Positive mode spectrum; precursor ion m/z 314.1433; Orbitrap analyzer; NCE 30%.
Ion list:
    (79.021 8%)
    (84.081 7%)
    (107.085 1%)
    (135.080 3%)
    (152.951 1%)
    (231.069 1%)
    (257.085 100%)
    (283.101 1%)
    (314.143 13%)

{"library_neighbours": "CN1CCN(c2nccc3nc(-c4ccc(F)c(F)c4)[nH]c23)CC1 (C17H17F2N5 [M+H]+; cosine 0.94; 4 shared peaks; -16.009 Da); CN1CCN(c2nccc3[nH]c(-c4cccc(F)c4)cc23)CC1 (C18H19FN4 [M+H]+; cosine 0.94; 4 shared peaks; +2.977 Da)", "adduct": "[M+H]+", "candidate_formulas": "C16H19N5S (-0.3 ppm), C15H23NO4S (+4.0 ppm), C13H26ClFNO2P (-4.3 ppm); 17 CHNOPSFCl formulas within 5 ppm", "formula": "C16H19N5S", "fragments": "257.085 C13H13N4S+, 84.081 C5H10N+", "smiles": "Cc1nc(N2CCN(C)CC2)nc2c1Nc1ccccc1S2"}
